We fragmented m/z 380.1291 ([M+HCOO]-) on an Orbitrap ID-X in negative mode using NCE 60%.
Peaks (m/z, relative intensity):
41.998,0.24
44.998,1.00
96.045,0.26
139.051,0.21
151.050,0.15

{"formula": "C16H21N3O3S", "smiles": "Cc1noc(C)c1C(=O)NCC(c1ccoc1)N1CCSCC1"}
